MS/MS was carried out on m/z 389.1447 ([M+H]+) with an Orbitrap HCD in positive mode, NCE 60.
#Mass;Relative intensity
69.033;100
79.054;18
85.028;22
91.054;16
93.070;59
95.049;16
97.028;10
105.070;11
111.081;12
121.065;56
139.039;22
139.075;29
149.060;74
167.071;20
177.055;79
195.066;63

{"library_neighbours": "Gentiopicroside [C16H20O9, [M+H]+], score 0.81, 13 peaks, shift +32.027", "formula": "C17H24O10", "np_class": "Terpenoids > Monoterpenoids", "groups": "ester, ketone, alcohol, methoxy, glycoside", "smiles": "COC(=O)C1=COC(OC2OC(CO)C(O)C(O)C2O)C2C(C)CC(=O)C12", "name": "Verbenalin", "main_genus": "Verbena"}
